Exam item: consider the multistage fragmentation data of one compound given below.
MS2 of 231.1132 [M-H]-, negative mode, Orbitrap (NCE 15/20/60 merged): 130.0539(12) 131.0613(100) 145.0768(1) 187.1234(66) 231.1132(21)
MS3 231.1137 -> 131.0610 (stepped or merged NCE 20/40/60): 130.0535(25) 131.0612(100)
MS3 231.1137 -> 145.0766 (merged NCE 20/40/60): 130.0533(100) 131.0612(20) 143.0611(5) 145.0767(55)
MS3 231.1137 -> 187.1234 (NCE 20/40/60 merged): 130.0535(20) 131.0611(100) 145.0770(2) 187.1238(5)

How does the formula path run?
C13H15N2O2- -(C5H8O2)-> C8H7N2-
C13H15N2O2- -(C4H6O2)-> C9H9N2-
C13H15N2O2- -(CO2)-> C12H15N2-
- Elemental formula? C13H16N2O2
- Best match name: 3-methyl-2-(2-methyl-1H-1,3-benzodiazol-1-yl)butanoic acid
- What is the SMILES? Cc1nc2ccccc2n1C(C(=O)O)C(C)C
